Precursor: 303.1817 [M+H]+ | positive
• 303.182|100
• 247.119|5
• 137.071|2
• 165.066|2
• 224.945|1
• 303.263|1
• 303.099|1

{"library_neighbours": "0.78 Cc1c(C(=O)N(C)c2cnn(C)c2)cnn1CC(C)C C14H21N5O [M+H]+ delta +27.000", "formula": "C16H22N4O2", "precursor_ion": "C16H23N4O2+", "fragments": "247.119 C12H15N4O2+", "neutral_losses": "C4H8 (butene) to 247.119", "smiles": "COc1ccc(N(C)C(=O)c2cc(C(C)(C)C)nn2C)cn1", "instrument": "Orbitrap ID-X", "collision_energy": "20% (normalized)"}
